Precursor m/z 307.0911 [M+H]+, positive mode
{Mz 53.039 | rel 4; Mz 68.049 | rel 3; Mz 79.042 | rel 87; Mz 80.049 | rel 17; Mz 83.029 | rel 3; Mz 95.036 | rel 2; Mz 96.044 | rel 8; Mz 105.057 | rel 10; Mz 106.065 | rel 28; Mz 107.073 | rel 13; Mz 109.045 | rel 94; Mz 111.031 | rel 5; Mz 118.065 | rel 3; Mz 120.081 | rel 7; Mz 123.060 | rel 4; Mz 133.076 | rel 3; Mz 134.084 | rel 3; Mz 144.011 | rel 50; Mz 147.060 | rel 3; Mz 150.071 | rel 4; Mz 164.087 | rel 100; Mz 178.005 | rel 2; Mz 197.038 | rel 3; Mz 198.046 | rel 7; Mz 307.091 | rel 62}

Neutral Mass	306.0838
Formula	C15H15FN2O2S
Diagnostic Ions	109.045 = fluorobenzyl
Rdbe	9
Smiles	O=S(=O)(c1cccnc1)N(Cc1ccc(F)cc1)C1CC1
Instrument	Orbitrap ID-X
Collision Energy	stepped or merged NCE 20/30/60
